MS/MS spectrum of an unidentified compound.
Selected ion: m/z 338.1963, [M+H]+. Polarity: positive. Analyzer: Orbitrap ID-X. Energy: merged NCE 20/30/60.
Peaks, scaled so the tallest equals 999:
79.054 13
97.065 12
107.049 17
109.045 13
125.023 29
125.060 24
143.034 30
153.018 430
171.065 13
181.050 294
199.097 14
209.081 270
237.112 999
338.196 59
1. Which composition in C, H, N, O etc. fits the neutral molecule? C18H27NO5
2. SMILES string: CCOc1cc(C(=O)NCC2CCCO2)cc(OCC)c1OCC
3. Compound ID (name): 3,4,5-triethoxy-N-(tetrahydro-2-furanylmethyl)benzamide
